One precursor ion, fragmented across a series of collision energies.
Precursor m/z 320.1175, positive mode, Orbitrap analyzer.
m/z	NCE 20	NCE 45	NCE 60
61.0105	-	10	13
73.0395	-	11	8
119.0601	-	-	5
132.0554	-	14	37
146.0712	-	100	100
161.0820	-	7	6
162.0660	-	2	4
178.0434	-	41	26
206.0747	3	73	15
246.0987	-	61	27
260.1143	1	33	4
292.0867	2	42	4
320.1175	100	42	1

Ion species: [M+H]+
What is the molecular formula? C14H17N5O2S
Elucidated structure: CC(=O)NCc1nc(-c2ccc(N3CCSCC3)nc2)no1
Compound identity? N-({3-[6-(THIOMORPHOLIN-4-YL)PYRIDIN-3-YL]-1,2,4-OXADIAZOL-5-YL}METHYL)ACETAMIDE
